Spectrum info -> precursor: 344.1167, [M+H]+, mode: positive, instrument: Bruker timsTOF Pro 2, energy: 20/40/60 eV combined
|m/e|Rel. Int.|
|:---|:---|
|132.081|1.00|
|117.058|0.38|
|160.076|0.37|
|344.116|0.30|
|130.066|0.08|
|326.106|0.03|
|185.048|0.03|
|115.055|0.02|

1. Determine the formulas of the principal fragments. 160.076 C10H10NO+, 132.081 C9H10N+, 117.058 C8H7N+
2. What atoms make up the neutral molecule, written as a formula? C18H18ClN3O2
3. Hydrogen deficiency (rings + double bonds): 11
4. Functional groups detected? amide; benzene ring; pyridine; aryl chloride
5. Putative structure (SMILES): CC(=O)Nc1ccc(NC(=O)C2CCCc3cccnc32)c(Cl)c1
